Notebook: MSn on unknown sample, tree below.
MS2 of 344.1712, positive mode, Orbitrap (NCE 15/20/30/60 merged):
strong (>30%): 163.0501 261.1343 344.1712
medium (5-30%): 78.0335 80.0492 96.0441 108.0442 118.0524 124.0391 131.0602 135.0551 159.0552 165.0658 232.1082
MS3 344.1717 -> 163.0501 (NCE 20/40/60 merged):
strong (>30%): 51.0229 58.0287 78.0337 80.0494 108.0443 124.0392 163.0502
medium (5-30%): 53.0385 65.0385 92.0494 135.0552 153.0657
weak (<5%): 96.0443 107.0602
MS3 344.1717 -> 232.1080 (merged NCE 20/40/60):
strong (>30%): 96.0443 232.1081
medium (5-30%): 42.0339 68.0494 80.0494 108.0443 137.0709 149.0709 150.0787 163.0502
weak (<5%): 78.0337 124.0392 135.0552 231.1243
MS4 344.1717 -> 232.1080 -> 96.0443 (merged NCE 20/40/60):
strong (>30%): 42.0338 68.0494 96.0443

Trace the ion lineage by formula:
C17H22N5O3+ -(C9H15N3O)-> C8H7N2O2+
C17H22N5O3+ -(C5H8N2O)-> C12H14N3O2+ -(C7H8N2O)-> C5H6NO+
Adduct	[M+H]+
Formula	C17H21N5O3
Smiles	CNC(=O)c1ccc(C(=O)N2CCN(Cc3cc(C)no3)CC2)cn1
